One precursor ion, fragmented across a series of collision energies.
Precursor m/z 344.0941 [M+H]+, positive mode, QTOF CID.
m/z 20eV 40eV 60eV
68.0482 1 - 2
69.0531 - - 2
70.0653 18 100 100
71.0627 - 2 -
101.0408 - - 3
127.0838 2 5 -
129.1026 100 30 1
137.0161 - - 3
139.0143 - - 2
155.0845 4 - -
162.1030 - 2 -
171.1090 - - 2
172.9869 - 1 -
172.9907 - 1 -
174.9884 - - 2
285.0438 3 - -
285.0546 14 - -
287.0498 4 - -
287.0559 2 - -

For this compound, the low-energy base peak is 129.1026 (C6H13N2O+) and the high-energy base peak is 70.0653 (C4H8N+).
Question: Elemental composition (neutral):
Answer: C15H19Cl2N3O2
Question: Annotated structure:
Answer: CNC(=O)C1CCCN1C(=O)NCCc1cc(Cl)cc(Cl)c1
